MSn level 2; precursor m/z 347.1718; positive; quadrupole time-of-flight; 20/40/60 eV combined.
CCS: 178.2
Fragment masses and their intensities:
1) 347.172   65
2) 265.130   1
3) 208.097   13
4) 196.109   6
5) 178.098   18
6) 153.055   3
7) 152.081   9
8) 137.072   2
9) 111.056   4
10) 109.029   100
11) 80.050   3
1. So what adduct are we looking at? [M+H]+
2. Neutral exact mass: 346.1641
3. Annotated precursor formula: C17H23N4O4+
4. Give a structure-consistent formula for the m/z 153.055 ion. C8H9O3+
5. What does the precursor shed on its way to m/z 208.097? C6H9N3O
6. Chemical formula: C17H22N4O4
7. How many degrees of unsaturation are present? 9
8. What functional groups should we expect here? amide; aniline nitrogen; morpholine; furan
9. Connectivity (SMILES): Cc1occc1C(=O)N1CCOC(CN(C)c2nccn(C)c2=O)C1
